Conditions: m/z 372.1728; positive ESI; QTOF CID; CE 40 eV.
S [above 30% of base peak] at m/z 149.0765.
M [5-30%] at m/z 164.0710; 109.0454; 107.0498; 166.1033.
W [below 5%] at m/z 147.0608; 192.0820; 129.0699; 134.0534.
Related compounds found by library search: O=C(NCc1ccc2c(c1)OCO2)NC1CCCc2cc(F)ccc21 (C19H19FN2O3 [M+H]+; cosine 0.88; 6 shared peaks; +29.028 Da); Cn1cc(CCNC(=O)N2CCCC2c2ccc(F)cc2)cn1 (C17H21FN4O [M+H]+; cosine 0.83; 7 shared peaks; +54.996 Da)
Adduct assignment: [M+H]+
Anyone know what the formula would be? C20H22FN3O3
What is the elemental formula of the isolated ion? C20H23FN3O3+
Can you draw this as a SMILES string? NC(=O)COc1cccc(CNC(=O)N2CCCC2c2cccc(F)c2)c1
